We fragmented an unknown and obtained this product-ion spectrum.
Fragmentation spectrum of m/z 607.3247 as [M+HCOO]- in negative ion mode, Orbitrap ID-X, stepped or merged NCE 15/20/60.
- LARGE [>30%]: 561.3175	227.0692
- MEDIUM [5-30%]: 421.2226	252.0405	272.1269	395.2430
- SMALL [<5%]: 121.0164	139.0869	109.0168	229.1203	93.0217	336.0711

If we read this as [M+HCOO]-, the neutral should be 607.3247 - 44.9982 = 562.3265 Da.
Got 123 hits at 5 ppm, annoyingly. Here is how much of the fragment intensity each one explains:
C29H44F2N6OS -0.1 ppm, 99%
C22H52FN6O3PS2 +0.2 ppm, 99%
C31H42N6O4 -0.5 ppm, 99%
C21H48F2N8O3S2 +1.1 ppm, 99%
Candidate C31H42N6O4 preferred (-0.5 ppm, RDBE 14); candidates such as C29H44F2N6OS achieve the same coverage only with more heteroatom kinds.
Peak-by-peak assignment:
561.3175 C31H41N6O4-, loss of formic acid from the adduct (CH2O2)
421.2226 C24H29N4O3-, loss of C8H14N2O3
252.0405 C13H6N3O3-, loss of C19H37N3O3
Substructure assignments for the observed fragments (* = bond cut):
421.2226 *C(=O)Nc1ccc(NC(=O)c2ccc(OC3CC(C)(C)N(CC)C(C)(C)C3)cn2)cc1
252.0405 *Oc1ccc(C(=O)Nc2ccc(NC(*)=O)cc2)nc1
It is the C31H42N6O4 compound drawn as CCN1C(C)(C)CC(Oc2ccc(C(=O)Nc3ccc(NC(=O)Nc4cc(C(C)(C)C)on4)cc3)nc2)CC1(C)C.
